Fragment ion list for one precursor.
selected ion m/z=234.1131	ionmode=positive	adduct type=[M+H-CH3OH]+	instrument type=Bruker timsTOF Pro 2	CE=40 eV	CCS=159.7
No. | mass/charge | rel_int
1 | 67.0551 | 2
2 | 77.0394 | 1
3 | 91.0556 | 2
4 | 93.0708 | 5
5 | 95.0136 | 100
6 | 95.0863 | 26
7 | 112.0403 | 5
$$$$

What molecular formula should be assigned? C14H19NO4
Connectivity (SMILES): COC(=O)C1(CNC(=O)c2ccoc2)CCCCC1
